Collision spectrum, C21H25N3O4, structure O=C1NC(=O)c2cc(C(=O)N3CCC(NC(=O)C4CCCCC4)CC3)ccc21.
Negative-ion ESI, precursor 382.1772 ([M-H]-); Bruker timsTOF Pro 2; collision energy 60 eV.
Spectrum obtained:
+++ (above 30% of base peak):
382.1770 [C21H24N3O4-]	270.0886 [C14H12N3O3-]	255.0777 [C14H11N2O3-]	201.0305 [C10H5N2O3-]	146.0243 [C8H4NO2-]	145.0162 [C8H3NO2-]
++ (5-30%):
159.0321 [C9H5NO2-]	152.1086 [C9H14NO-]
CCS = 210.7
